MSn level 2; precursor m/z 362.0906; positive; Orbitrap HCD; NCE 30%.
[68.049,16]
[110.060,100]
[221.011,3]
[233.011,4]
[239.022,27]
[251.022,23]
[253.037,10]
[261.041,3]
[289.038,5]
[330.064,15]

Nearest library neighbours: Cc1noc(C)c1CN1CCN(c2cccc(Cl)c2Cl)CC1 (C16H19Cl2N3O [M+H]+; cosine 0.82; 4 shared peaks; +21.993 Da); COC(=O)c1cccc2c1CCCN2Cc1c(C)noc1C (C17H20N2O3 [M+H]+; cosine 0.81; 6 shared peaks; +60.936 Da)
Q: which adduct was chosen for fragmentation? [M+H]+
Determine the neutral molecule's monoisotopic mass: 361.0829
Provide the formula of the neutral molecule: C17H16ClN3O4
What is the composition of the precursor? C17H17ClN3O4+
Observed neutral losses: CH4O (methanol) to 330.064
What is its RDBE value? 11
Structure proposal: COC(=O)c1c(NCc2c(C)noc2C)c2cccc(Cl)c2[nH]c1=O
